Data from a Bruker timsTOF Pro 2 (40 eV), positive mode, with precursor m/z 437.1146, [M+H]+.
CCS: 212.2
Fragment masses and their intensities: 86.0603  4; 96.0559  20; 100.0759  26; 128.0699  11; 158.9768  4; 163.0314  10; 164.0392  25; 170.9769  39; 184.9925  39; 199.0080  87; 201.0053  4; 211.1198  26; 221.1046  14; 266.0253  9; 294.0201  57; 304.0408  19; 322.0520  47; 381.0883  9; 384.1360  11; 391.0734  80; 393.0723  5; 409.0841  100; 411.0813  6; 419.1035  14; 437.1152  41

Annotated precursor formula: C20H23Cl2N4O3+. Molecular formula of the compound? C20H22Cl2N4O3. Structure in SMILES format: O=C(Cn1ccc(NC(=O)C2(c3ccc(Cl)c(Cl)c3)CCC2)n1)N1CCOCC1. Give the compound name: 1-(3,4-dichlorophenyl)-N-{1-[2-(morpholin-4-yl)-2-oxoethyl]-1H-pyrazol-3-yl}cyclobutane-1-carboxamide.
